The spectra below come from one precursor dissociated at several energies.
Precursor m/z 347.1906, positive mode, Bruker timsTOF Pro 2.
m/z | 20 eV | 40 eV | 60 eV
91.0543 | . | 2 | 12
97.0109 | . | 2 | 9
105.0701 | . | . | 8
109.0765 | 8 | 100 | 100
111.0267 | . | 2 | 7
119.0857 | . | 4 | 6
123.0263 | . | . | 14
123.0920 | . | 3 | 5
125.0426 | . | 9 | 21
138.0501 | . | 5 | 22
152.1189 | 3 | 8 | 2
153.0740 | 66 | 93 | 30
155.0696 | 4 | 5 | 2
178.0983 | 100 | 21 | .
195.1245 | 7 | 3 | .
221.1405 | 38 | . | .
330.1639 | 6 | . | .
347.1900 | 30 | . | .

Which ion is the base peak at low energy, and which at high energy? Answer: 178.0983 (C9H12N3O+) and 109.0765 (C6H9N2+), respectively.
1. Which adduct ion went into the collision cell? [M+H]+
2. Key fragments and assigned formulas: 221.1405 C11H17N4O+; 178.0983 C9H12N3O+; 153.0740 C9H13S+; 138.0501 C8H10S+; 125.0426 C7H9S+; 123.0263 C7H7S+; 109.0765 C6H9N2+
3. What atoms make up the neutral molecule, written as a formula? C18H26N4OS
4. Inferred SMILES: CCc1sc(C(C)NC(=O)N2CCCc3c(cnn3C)C2)cc1C
